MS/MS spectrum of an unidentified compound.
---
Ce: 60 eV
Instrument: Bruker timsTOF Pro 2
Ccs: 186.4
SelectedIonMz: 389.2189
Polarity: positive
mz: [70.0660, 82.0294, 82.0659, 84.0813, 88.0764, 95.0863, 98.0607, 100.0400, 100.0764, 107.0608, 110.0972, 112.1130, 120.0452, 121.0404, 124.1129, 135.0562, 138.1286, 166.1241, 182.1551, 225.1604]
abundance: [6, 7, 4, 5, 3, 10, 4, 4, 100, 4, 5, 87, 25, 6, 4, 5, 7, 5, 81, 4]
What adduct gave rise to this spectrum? [M+H]+
Exact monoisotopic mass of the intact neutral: 388.2111
Annotated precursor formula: C20H29N4O4+
Assign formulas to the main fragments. 182.1551 C11H20NO+, 138.1286 C9H16N+, 121.0404 C6H5N2O+, 112.1130 C7H14N+, 100.0764 C5H10NO+, 95.0863 C7H11+, 82.0294 C4H4NO+, 70.0660 C4H8N+
Fragment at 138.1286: C9H16N+
Neutral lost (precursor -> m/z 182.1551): C9H9N3O3
Are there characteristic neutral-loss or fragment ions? 100.0764 = methylene-morpholinium, 84.0813 = tetrahydropyridinium (piperidine type)
Formula: C20H28N4O4
Unsaturation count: 9
functional_groups: amide; tertiary amine; piperidine; morpholine; furan
Inferred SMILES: O=C(CCc1nc(-c2ccco2)no1)N1CCC(CCN2CCOCC2)CC1
